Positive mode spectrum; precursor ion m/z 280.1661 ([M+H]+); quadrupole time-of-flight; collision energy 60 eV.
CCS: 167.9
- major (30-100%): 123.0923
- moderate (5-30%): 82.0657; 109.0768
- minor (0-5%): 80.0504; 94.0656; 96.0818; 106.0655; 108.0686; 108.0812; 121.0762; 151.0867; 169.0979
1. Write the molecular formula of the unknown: C14H21N3O3
2. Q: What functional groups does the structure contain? carboxylic acid; amide; pyrazole
3. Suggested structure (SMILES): Cc1nn(C)c(C)c1CC(=O)N(CC(=O)O)CC1CC1
